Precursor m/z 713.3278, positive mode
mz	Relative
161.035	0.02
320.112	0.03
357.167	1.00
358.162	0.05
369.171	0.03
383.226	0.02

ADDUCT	[2M+H]+
FORMULA	C17H20N6O3
PRECURSOR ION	C34H41N12O6+
FRAGMENTS	357.167 C17H21N6O3+
SMILES	CN(C)c1noc(C2CCN(C(=O)c3ccc4[nH]c(=O)[nH]c4c3)CC2)n1
INSTRUMENT	Bruker timsTOF Pro 2
COLLISION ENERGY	20 eV
CCS	259.5
